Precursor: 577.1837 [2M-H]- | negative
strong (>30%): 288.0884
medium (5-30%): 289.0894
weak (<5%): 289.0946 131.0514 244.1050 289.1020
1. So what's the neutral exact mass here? 289.0950
2. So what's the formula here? C15H15NO5
3. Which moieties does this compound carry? carboxylic acid, amide, benzene ring, morpholine, furan
4. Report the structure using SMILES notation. Cc1c(C(=O)N2CCOC(C(=O)O)C2)oc2ccccc12
5. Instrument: Bruker timsTOF Pro 2
6. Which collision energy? stepped 20/40/60 eV
7. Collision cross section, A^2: 223.4
